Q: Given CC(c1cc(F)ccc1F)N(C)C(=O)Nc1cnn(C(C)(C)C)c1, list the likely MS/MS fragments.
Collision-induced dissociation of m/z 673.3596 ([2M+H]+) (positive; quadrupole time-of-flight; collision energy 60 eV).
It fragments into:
134.060 0.05
141.077 0.92
197.144 0.42
205.148 0.05
230.167 0.28
281.119 1.00
Ion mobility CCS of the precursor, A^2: 254.4
